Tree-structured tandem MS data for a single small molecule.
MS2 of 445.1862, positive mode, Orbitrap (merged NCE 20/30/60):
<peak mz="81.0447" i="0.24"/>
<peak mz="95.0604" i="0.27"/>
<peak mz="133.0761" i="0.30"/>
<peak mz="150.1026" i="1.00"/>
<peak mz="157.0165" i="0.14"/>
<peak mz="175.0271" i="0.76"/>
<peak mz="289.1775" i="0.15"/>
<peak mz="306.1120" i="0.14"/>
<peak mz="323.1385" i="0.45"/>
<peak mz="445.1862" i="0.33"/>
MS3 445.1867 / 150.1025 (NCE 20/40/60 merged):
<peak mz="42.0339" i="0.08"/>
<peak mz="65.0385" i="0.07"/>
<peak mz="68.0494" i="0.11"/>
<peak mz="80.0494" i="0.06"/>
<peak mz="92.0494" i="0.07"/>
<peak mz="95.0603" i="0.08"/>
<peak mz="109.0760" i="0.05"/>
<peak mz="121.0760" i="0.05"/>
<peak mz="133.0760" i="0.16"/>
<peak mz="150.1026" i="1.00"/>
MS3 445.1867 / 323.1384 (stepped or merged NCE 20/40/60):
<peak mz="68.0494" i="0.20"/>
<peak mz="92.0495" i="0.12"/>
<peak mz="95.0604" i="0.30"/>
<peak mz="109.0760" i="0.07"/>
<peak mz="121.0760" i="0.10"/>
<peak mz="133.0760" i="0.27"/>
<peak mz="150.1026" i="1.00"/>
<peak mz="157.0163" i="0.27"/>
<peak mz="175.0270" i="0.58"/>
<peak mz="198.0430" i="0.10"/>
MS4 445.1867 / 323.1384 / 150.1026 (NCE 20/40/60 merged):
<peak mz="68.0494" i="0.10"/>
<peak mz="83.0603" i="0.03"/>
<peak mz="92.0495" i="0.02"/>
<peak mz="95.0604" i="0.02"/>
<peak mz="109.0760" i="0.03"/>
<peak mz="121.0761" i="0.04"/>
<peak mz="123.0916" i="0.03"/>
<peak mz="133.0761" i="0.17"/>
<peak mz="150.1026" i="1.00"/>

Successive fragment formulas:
C20H26ClN8O2+, minus C12H14ClN5O2 gives C8H12N3+
C20H26ClN8O2+, minus C6H6N2O gives C14H20ClN6O+, minus C6H8ClN3O gives C8H12N3+
- Selected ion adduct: [M+H]+
- Neutral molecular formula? C20H25ClN8O2
- Canonical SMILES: CCc1n[nH]c(C(=O)N2CC(NC(=O)CCc3cn[nH]c3)C(c3cnn(C)c3)C2)c1Cl
